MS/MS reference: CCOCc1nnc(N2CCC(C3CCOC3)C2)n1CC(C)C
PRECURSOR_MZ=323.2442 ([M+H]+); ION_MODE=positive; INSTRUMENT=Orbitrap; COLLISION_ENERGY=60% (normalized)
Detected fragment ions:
54.0337 ... 30 / 55.0541 ... 42 / 56.0494 ... 25 / 57.0698 ... 36 / 67.0541 ... 36 / 68.0493 ... 63 / 79.0541 ... 44 / 80.0493 ... 45 / 81.0697 ... 100 / 82.0649 ... 23 / 93.0697 ... 37 / 94.0650 ... 44 / 95.0854 ... 45 / 105.0697 ... 35 / 120.0806 ... 29 / 122.0964 ... 32 / 140.1069 ... 61 / 166.1227 ... 52 / 193.1337 ... 26 / 221.1400 ... 49
